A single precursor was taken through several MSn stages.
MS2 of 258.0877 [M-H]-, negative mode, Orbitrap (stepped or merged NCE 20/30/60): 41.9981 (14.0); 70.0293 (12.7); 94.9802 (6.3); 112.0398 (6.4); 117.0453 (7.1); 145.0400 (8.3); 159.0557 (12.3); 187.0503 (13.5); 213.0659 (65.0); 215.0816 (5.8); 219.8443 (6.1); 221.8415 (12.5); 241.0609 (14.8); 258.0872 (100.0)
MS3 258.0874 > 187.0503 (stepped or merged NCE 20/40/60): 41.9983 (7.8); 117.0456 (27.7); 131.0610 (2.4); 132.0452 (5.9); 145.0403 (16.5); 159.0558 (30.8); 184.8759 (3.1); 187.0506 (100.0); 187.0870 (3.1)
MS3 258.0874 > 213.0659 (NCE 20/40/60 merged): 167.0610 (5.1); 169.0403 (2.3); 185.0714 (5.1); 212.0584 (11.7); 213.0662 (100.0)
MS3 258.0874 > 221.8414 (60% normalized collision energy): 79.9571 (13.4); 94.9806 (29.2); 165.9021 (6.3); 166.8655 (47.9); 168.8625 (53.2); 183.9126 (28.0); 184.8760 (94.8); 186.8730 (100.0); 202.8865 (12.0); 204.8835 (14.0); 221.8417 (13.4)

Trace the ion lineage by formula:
C13H12N3O3- -(C3H5NO)-> C10H7N2O2-
C13H12N3O3- -(CH3NO)-> C12H9N2O2-
Q: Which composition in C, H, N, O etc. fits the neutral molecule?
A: C13H13N3O3
Q: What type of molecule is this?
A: Isoindoles and derivatives / Isoindolines
Q: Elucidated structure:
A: Nc1cccc2c1CN(C1CCC(=O)NC1=O)C2=O
Q: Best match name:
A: Lenalidomide
